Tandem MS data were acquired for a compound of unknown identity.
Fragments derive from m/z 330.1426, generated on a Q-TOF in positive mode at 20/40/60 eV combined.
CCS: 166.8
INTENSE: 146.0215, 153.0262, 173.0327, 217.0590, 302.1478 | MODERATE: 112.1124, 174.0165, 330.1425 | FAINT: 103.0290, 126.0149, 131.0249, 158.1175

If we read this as [M+H]+, the neutral should be 330.1426 - 1.0073 = 329.1353 Da.
formula_candidates=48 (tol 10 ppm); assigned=C15H18F3N3O2; error=+0.6 ppm; rdbe=7
Breaking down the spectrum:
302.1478 C14H19F3N3O+, loss of carbon monoxide (CO)
217.0590 C9H8F3N2O+, loss of C6H11NO
174.0165 C7H3F3NO+, loss of C8H16N2O
173.0327 C7H4F3N2+, loss of C8H15NO2
153.0262 C7H3F2N2+, loss of C8H16FNO2
146.0215 C6H3F3N+, loss of C9H16N2O2
112.1124 C7H14N+, loss of C8H5F3N2O2
Product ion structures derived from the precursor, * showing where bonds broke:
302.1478 *NCCN(C(=O)c1ncccc1C(F)(F)F)C(*)CC(C)C
217.0590 *CCN(*)C(=O)c1ncccc1C(F)(F)F
174.0165 *C(=O)c1ncccc1C(F)(F)F
146.0215 *c1ncccc1C(F)(F)F
Hence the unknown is CC(C)CC1C(=O)NCCN1C(=O)c1ncccc1C(F)(F)F, corresponding to C15H18F3N3O2.
